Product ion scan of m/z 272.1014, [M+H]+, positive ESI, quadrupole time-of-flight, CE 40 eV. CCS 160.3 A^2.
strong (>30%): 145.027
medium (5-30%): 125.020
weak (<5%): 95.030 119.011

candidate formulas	C9H14ClN7O (-2.6 ppm), C12H12F3N3O (+3.2 ppm), C15H11F2N3 (+7.5 ppm); 26 CHNOPSFCl formulas within 10 ppm
formula	C12H12F3N3O
groups	benzene ring, aryl fluoride
smiles	CC(C)c1nnc(NCc2cc(F)c(F)c(F)c2)o1
